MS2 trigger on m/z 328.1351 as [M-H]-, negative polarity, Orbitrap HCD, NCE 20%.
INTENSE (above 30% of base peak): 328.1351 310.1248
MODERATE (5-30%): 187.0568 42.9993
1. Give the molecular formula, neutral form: C17H20BNO5
2. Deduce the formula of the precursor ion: C17H19BNO5-
3. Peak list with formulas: 310.1248 C17H17BNO4-, 187.0568 C10H8BO3-, 42.9993 BO2-
4. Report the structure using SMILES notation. O=C(NC(Cc1coc2ccccc12)B(O)O)C1CC2CCC1O2
